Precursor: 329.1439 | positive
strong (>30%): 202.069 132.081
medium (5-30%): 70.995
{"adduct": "[M+H]+", "candidate_formulas": "C15H27Cl2FO2 (-1.8 ppm), C17H20N4OS (+2.6 ppm), C13H25FO6S (+3.2 ppm), C11H22F2N4O3S (-4.4 ppm), C16H19F3N2O2 (-9.9 ppm); 50 CHNOPSFCl formulas within 10 ppm", "formula": "C17H20N4OS", "fragments": "202.069 C12H12NS+", "smiles": "CCc1ccc(-c2nc(CN(C)Cc3noc(C)n3)cs2)cc1", "instrument": "Bruker timsTOF Pro 2", "collision_energy": "40 eV", "ccs": "178.4"}
